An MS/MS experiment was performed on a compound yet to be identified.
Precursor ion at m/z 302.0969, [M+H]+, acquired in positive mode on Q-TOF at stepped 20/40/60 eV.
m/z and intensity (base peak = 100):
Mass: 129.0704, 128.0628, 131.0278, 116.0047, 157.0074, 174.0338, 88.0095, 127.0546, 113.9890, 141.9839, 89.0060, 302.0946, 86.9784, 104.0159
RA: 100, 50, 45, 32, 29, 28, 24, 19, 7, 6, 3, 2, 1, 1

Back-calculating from [M+H]+, 302.0969 - 1.0073 yields a neutral mass of 301.0896 Da.
Only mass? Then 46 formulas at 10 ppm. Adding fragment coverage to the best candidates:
C12H16FN3O3S -0.1 ppm, 100%
C15H15N3O2S +3.7 ppm, 100%
C12H19N3O2S2 -7.5 ppm, 100%
Equally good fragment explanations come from C15H15N3O2S and C12H19N3O2S2. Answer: C15H15N3O2S, with +3.7 ppm error and RDBE 10.
Candidate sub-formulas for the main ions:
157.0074 C5H5N2O2S+, loss of C10H11N
131.0278 C4H7N2OS+, loss of C11H9NO
129.0704 C10H9+, loss of C5H7N3O2S
128.0628 C10H8+, loss of C5H8N3O2S
127.0546 C10H7+, loss of C5H9N3O2S
116.0047 C3H4N2OS+, loss of C12H12NO
88.0095 C2H4N2S+, loss of C13H12NO2
Bond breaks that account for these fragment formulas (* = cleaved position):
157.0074 *C(=O)Nc1ncc(OC)s1
131.0278 *Nc1ncc(OC)s1
129.0704 *C1CCC(*)c2ccccc21
128.0628 *C1CCC(*)c2ccccc21
The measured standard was N-(5-methoxy-1,3-thiazol-2-yl)-11-azatricyclo[6.2.1.0,2,7]undeca-2,4,6-triene-11-carboxamide (C15H15N3O2S), SMILES c1cccc2c1C1CCC2N1C(=O)Nc1ncc(OC)s1.
